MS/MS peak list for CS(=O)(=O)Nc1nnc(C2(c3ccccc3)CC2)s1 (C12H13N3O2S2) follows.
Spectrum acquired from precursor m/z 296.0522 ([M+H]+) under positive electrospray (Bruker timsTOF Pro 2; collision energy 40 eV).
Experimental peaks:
LOW [0-5%]: 103.0549 [C8H7+]	128.0622	160.0344	218.0752 [C11H12N3S+]
MID [5-30%]: 115.0548 [C9H7+]	117.0704 [C9H9+]	129.0701	142.0658	143.0733	147.0271	148.0263	149.0425	157.0768	176.0531	189.0384	202.0441 [C10H8N3S+]	216.0595 [C11H10N3S+]	217.0663 [C11H11N3S+]
HIGH [30-100%]: 130.0657	174.0377
CCS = 164.9
